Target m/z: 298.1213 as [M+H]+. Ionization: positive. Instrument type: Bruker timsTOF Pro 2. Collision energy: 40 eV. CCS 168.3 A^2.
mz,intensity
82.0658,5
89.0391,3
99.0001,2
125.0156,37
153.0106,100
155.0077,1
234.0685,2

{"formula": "C15H20ClNO3", "groups": "amide; alcohol; benzene ring; aryl chloride", "smiles": "CCOC1CC(O)(CNC(=O)c2cccc(C)c2Cl)C1", "name": "2-chloro-N-[(3-ethoxy-1-hydroxycyclobutyl)methyl]-3-methylbenzamide"}
